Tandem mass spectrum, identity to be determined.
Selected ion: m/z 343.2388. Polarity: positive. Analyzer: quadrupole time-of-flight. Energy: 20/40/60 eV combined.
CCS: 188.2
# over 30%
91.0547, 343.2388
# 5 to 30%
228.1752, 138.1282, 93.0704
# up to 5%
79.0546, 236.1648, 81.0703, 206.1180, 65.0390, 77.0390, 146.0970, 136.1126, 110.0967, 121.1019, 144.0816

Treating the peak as [M+H]+ leaves a neutral of 343.2388 - 1.0073 = 342.2315 Da.
How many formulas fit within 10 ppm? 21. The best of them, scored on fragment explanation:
C14H30N8S +0.3 ppm, 87%
C21H30N2O2 +2.3 ppm, 100%
C14H27FN8O +6.8 ppm, 98%
Rather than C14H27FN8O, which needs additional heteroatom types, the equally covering C21H30N2O2 is selected (+2.3 ppm, RDBE 8).
Interpretation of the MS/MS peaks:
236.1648 C14H22NO2+, loss of C7H9N
228.1752 C16H22N+, loss of C5H9NO2
138.1282 C9H16N+, loss of C12H15NO2
93.0704 C7H9+, loss of C14H22N2O2
91.0547 C7H7+, loss of C14H24N2O2; benzyl/tropylium
79.0546 C6H7+, loss of C15H24N2O2
Parts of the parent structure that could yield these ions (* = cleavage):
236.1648 *CC1(CC(NC(=O)CC2COC2)C(*)C)CCC1
228.1752 *C1CC2(CCC2)CN(Cc2ccccc2)C1C
138.1282 *C1CC2(CCC2)CN(*)C1C
93.0704 *Cc1ccccc1
Output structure CC1C(NC(=O)CC2COC2)CC2(CCC2)CN1Cc1ccccc1, formula C21H30N2O2.
